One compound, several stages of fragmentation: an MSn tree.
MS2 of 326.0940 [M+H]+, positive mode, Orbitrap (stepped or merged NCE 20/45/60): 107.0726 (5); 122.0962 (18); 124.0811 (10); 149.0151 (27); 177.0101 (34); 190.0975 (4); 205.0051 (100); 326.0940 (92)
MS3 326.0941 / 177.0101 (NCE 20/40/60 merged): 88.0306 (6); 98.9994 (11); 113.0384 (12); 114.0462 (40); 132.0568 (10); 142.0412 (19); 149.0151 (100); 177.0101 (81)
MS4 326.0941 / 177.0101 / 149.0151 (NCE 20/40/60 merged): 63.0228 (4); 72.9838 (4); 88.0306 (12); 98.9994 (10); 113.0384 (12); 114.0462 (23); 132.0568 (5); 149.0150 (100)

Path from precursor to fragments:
C19H17ClNO2+, minus C9H11NO gives C10H6ClO+, minus CO gives C9H6Cl+
- Predicted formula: C19H16ClNO2
- SMILES: Cc1cccc(C)c1NC(=O)C1=Cc2cc(Cl)ccc2OC=C1
- Structure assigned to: 7-chloro-N-(2,6-dimethylphenyl)-1-benzoxepine-4-carboxamide
